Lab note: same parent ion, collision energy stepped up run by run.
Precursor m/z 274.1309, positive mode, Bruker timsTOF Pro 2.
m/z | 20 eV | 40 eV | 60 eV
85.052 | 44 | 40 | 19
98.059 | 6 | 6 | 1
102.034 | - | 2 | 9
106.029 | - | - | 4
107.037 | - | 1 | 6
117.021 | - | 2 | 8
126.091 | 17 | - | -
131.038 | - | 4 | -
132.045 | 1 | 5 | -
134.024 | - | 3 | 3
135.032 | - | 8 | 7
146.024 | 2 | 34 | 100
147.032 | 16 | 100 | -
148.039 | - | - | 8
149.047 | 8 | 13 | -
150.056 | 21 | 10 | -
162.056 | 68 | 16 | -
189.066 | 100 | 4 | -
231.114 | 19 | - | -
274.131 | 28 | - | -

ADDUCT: [M+H]+
FORMULA: C13H15N5O2
SMILES: CCCn1nnnc1COc1ccc(C#N)cc1OC
